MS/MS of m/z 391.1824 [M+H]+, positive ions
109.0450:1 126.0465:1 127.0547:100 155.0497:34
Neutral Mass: 390.1744
Formula: C24H23FN2O2
Fragments: 127.0547 C10H7+
Groups: amide; benzene ring; piperidine; aryl fluoride
Smiles: O=C(NCc1ccccc1F)C1CCCN(C(=O)c2cccc3ccccc23)C1
Instrument: Bruker timsTOF Pro 2
Collision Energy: 60 eV
Ccs: 191.9
